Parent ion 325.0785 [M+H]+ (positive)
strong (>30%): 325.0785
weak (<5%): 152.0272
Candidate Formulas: C18H10F2N2O2 (+0.6 ppm), C13H16N4O2S2 (-0.8 ppm), C10H20ClF3N2S2 (+1.1 ppm), C8H17ClN8S2 (+1.9 ppm); 46 CHNOPSFCl formulas within 5 ppm
Formula: C13H16N4O2S2
Groups: sulfonamide; piperazine; thiophene; pyrimidine
Smiles: O=S(=O)(C1CC1)N1CCN(c2ncnc3sccc23)CC1
Instrument: Orbitrap ID-X
Collision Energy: NCE 20
